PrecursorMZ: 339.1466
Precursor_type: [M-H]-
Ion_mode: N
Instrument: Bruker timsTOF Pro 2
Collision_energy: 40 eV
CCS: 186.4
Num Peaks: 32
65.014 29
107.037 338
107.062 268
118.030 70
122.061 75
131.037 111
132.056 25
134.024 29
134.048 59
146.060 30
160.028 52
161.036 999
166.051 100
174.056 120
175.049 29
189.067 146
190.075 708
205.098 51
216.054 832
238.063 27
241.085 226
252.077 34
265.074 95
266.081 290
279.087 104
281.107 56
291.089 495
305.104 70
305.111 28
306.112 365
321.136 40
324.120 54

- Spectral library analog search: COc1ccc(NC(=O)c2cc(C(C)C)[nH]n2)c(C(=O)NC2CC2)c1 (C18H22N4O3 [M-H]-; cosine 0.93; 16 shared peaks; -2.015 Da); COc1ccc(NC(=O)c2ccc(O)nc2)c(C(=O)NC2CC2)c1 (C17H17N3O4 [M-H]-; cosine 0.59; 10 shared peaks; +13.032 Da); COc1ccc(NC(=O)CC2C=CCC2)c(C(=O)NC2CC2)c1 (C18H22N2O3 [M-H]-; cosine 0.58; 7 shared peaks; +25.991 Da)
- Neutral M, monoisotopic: 340.1535
- Best-fit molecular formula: C18H20N4O3
- Which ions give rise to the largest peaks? 306.112 C17H14N4O2-, 291.089 C16H11N4O2-, 279.087 C15H11N4O2-, 190.075 C10H10N2O2-, 189.067 C10H9N2O2-, 174.056 C10H8NO2-, 161.036 C8H5N2O2-, 107.062 C6H7N2-
- What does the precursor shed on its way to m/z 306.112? CH5O
- rdbe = 11
- So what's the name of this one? 5-cyclopropyl-N-[2-(cyclopropylcarbamoyl)-4-methoxyphenyl]-1H-pyrazole-3-carboxamide
- Translate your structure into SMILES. COc1ccc(NC(=O)c2cc(C3CC3)[nH]n2)c(C(=O)NC2CC2)c1
